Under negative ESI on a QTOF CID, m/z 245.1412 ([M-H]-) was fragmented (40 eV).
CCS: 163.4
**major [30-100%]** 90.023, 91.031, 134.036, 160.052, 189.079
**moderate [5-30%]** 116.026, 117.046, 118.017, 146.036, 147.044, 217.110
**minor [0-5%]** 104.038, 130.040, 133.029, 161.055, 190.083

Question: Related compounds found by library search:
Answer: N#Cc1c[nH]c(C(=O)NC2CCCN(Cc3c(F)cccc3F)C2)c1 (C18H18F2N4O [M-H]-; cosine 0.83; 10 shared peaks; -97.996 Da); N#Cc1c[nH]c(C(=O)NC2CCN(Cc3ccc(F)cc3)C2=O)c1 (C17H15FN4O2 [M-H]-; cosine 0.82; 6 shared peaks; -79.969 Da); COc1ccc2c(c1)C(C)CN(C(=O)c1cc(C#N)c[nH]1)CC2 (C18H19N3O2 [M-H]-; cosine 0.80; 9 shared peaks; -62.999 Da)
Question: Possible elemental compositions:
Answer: C13H18N4O (+1.7 ppm), C11H23N2O2P (-5.0 ppm), C12H23ClN2O (-5.7 ppm); 7 CHNOPSFCl formulas within 10 ppm
Question: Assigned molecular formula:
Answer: C13H18N4O
Question: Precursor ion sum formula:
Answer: C13H17N4O-
Question: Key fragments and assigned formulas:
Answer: 160.052 C8H6N3O-, 91.031 C5H3N2-, 90.023 C5H2N2-
Question: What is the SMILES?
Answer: CCN(CCNC(=O)c1cc(C#N)c[nH]1)C1CC1
